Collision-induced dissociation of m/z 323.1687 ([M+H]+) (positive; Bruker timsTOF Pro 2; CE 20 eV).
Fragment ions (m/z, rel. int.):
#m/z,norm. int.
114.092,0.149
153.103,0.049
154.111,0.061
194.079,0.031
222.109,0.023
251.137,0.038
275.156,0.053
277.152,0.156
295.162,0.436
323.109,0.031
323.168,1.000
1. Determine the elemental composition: C16H20F2N4O
2. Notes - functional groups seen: alcohol, tertiary amine, benzene ring, piperidine
3. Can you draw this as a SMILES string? OC1CCN(Cc2cn(CC(F)(F)c3ccccc3)nn2)CC1
